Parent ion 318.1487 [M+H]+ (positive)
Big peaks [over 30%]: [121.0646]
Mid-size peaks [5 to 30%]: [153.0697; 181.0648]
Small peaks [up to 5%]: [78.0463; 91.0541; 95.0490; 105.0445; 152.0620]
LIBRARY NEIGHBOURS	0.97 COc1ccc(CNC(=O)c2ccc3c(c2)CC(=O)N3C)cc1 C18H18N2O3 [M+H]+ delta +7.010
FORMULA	C21H19NO2
FRAGMENTS	181.0648 C13H9O+; 153.0697 C12H9+; 121.0646 C8H9O+; 91.0541 C7H7+
SMILES	COc1ccc(CNC(=O)c2ccccc2-c2ccccc2)cc1
INSTRUMENT	Orbitrap ID-X
COLLISION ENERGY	NCE 60
